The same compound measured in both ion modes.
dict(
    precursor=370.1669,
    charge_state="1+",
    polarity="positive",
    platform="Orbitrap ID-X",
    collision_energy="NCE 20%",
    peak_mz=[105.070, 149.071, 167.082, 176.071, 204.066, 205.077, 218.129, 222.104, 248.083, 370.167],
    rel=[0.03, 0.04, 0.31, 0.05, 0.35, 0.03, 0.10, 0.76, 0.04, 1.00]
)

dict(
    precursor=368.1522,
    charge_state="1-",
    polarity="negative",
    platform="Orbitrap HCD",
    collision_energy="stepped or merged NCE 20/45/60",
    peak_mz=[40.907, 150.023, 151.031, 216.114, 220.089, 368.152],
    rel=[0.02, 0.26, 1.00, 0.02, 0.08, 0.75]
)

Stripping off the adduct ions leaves 369.1596 from 370.1669 as [M+H]+; 369.1595 from 368.1522 as [M-H]-.
Chemical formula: C19H20FN5O2. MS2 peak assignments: from the [M-H]- precursor, 220.089 C11H11FN3O-; 151.031 C7H4FN2O-. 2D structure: O=C(c1n[nH]c2c1CCCC2)N1CCC(Nc2nc3c(F)cccc3o2)C1.
